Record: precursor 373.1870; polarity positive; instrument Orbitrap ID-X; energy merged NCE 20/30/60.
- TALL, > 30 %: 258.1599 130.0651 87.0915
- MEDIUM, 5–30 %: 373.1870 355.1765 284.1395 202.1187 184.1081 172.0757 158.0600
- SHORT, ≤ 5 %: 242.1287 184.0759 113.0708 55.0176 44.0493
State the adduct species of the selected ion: [M+H]+
Formula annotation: C19H24N4O4
Main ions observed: 355.1765 C19H23N4O3+; 284.1395 C16H18N3O2+; 258.1599 C15H20N3O+; 202.1187 C8H16N3O3+; 184.1081 C8H14N3O2+; 172.0757 C11H10NO+; 130.0651 C9H8N+; 87.0915 C4H11N2+
Ontology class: Organoheterocyclic compounds > Indoles and derivatives > Tryptamines and derivatives
Assigned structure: O=C(O)CCNC(=O)N1CCN(C(=O)CCc2c[nH]c3ccccc23)CC1
